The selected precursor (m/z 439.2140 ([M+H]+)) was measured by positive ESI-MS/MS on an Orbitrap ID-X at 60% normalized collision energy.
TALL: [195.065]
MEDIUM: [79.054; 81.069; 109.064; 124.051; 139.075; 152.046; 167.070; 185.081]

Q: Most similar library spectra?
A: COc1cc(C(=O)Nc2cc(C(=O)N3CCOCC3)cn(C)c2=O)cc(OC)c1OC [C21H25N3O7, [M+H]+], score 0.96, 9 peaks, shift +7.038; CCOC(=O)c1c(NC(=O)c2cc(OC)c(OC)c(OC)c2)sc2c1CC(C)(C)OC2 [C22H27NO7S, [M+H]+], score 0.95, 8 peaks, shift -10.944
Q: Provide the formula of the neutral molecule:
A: C27H26N4O2
Q: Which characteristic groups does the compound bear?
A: amide, methoxy, benzene ring, indole, imidazole
Q: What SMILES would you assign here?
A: COCCn1cc(CC(=O)NC(c2ccccc2)c2nc3ccccc3[nH]2)c2ccccc21
